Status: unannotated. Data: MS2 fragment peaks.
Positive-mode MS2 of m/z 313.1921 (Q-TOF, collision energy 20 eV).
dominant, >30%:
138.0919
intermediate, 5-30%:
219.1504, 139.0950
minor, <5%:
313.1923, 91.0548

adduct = [M+H]+
formula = C19H24N2O2
groups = urea, benzene ring
smiles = O(CCNC(=O)NC(C)CCc1ccccc1)c1ccccc1
name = 1-(2-phenoxyethyl)-3-(4-phenylbutan-2-yl)urea
